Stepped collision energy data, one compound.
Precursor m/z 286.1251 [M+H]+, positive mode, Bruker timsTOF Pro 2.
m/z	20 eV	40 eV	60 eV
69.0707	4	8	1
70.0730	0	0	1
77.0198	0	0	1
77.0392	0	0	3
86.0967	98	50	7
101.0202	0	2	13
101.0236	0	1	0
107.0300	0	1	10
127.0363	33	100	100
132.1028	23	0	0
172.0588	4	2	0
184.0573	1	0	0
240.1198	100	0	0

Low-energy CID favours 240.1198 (C13H16F2NO+), whereas high-energy CID favours 127.0363 (C7H5F2+).
Exercise: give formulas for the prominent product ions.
240.1198 C13H16F2NO+; 132.1028 C6H14NO2+; 127.0363 C7H5F2+; 86.0967 C5H12N+
Based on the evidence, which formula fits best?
C14H17F2NO3
Candidate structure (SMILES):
CCC(C)C(NC(=O)Cc1ccc(F)cc1F)C(=O)O
